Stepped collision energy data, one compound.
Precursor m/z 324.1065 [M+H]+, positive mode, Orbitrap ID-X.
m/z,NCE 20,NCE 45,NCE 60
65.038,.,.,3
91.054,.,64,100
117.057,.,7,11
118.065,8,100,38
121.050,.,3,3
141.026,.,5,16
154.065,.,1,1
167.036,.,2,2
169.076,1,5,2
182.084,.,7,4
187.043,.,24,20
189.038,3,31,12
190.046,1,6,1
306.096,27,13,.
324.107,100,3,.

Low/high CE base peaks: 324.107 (C14H13F3N5O+) / 91.054 (C7H7+).
{"fragments": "306.096 C14H11F3N5+; 189.038 C6H4F3N4+; 118.065 C8H8N+; 91.054 C7H7+", "formula": "C14H12F3N5O", "smiles": "OC(CNc1ccc2nnc(C(F)(F)F)n2n1)c1ccccc1"}
